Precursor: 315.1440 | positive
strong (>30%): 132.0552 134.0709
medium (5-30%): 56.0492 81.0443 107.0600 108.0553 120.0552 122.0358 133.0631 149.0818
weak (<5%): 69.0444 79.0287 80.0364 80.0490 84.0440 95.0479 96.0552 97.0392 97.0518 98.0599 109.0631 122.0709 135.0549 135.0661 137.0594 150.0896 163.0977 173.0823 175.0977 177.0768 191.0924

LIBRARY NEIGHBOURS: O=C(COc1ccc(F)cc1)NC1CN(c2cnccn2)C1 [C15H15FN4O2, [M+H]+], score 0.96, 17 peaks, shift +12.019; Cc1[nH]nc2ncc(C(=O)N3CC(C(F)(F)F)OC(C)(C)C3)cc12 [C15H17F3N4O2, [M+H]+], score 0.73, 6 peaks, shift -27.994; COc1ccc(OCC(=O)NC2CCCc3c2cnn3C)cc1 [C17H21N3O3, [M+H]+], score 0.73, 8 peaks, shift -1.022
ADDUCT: [M+H]+
FORMULA: C16H18N4O3
FRAGMENTS: 134.0709 C7H8N3+, 133.0631 C7H7N3+, 132.0552 C7H6N3+
GROUPS: amide, methoxy, benzene ring
SMILES: N1(c2cnccn2)CC(NC(=O)COc2ccccc2OC)C1
NAME: 2-(2-methoxyphenoxy)-N-[1-(pyrazin-2-yl)azetidin-3-yl]acetamide
INSTRUMENT: Orbitrap ID-X
COLLISION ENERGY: 60% (normalized)
